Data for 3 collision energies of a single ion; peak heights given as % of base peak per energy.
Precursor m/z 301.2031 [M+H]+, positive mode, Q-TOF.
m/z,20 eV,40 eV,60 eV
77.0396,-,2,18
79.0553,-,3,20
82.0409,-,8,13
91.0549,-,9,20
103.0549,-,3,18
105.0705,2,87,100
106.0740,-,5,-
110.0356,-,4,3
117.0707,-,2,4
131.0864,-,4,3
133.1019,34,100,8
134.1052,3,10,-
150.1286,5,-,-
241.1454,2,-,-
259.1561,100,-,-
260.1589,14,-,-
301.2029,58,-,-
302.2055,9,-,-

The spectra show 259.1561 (C14H19N4O+) as the strongest signal at low energy, with 105.0705 (C8H9+) taking its place at high energy.
Suggest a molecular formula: C17H24N4O
Proposed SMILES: CCc1ccc(CCNC(=O)Cc2nncn2C(C)C)cc1
